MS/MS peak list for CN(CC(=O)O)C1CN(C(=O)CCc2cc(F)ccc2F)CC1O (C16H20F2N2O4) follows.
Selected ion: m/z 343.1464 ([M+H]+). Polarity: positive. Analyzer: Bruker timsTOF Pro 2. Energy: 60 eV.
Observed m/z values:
68.0506 26
72.0692 3
75.0239 19
82.0658 4
83.0623 4
84.0450 5
86.0606 13
95.0293 5
97.0768 3
98.0842 5
100.0761 6
101.0393 100
102.0551 4
114.0553 7
121.0456 91
127.0359 35
129.0450 12
141.0513 49
Collision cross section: 169.3
